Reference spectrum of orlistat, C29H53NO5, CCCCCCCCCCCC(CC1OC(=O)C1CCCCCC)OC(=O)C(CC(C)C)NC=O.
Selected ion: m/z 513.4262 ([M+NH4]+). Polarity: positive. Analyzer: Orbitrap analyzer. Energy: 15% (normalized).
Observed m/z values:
496.3996 : 9
337.3102 : 32
319.2999 : 80
301.2889 : 6
291.3050 : 8
193.1952 : 10
160.0968 : 100
151.1485 : 3
142.0863 : 21
137.1322 : 2
132.1018 : 5
125.1322 : 2
114.0913 : 22
111.1168 : 4
97.1011 : 6
95.0856 : 2
83.0855 : 3
69.0697 : 3
46.0287 : 2
